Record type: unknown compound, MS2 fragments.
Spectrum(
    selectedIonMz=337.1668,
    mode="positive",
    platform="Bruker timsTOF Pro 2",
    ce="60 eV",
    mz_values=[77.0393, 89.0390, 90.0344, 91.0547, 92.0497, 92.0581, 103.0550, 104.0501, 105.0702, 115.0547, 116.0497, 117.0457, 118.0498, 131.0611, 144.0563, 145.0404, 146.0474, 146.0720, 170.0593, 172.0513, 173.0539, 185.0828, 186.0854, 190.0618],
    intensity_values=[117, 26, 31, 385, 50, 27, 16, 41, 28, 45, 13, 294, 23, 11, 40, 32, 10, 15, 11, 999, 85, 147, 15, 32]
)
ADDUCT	[M+H]+
FORMULA	C19H20N4O2
SMILES	CN(C(=O)c1ncn(-c2ccccc2)n1)C(CO)Cc1ccccc1
